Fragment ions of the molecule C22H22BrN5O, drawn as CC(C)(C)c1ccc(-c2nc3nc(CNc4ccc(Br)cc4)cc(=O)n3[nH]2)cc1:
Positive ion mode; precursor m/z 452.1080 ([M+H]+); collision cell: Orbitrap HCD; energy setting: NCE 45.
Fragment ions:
235.971  100
253.145  39 <C15H17N4+>
281.140  34 <C16H17N4O+>
217.145  28
282.148  21 <C16H18N4O+>
157.052  19
55.018  14
331.179  11
